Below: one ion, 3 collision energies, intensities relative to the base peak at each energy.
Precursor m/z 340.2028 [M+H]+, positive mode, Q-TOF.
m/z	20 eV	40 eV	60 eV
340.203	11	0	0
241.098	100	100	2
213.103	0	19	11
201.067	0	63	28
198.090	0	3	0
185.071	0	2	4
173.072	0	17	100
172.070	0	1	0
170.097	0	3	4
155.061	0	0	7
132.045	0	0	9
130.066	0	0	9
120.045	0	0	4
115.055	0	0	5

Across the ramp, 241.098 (C14H13N2O2+) is the base peak at the low end and 173.072 (C10H9N2O+) at the high end.
{"fragments": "241.098 C14H13N2O2+, 213.103 C13H13N2O+, 201.067 C11H9N2O2+, 173.072 C10H9N2O+", "formula": "C20H25N3O2", "smiles": "C1CC1CN(CC)C(=O)CCc1nc2ccccc2c(=O)n1C1CC1"}
